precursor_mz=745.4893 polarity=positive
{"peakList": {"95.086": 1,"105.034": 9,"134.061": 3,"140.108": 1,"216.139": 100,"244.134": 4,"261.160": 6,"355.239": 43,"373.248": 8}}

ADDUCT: [2M+H]+
NEUTRAL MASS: 372.2413
FORMULA: C22H32N2O3
DIAGNOSTIC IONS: 105.034 = benzoyl
GROUPS: amide; alcohol; benzene ring; piperidine
NAME: 1-benzoyl-4-ethyl-N-[(2-hydroxycyclohexyl)methyl]piperidine-4-carboxamide
SMILES: CCC1(C(=O)NCC2CCCCC2O)CCN(C(=O)c2ccccc2)CC1
INSTRUMENT: Bruker timsTOF Pro 2
COLLISION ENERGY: 60 eV
CCS: 288.4
